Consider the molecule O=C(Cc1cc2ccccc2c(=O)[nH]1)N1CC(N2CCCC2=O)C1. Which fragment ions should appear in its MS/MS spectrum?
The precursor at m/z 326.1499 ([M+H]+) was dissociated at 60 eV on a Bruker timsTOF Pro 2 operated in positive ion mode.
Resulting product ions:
131.0496 100
158.0607 84 C10H8NO+
103.0546 58
124.0763 24 C7H10NO+
130.0656 19 C9H8N+
96.0811 19 C6H10N+
77.0389 9 C6H5+
86.0606 8 C4H8NO+
98.0602 8 C5H8NO+
142.0867 6
112.0756 4 C6H10NO+
81.0576 4 C5H7N+
140.0511 4 C10H6N+
94.0655 3 C6H8N+
79.0542 3 C6H7+
CCS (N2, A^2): 173.9
